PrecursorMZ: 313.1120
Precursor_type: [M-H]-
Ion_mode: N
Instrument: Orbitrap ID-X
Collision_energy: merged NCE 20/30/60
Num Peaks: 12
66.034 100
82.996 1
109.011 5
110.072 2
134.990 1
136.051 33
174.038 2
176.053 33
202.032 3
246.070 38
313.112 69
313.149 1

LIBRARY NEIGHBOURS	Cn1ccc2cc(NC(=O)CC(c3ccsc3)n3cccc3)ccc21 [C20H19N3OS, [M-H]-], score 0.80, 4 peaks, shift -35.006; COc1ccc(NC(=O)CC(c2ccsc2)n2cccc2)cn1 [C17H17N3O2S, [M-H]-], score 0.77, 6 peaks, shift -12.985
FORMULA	C16H18N4OS
FRAGMENTS	246.070 C12H12N3OS-, 176.053 C10H10NS-, 136.051 C6H6N3O-, 109.011 C6H5S-, 66.034 C4H4N-
GROUPS	amide; thiophene; pyrazole
NAME	EiM08-39301
SMILES	Cc1n[nH]c(C)c1NC(=O)CC(c1ccsc1)n1cccc1
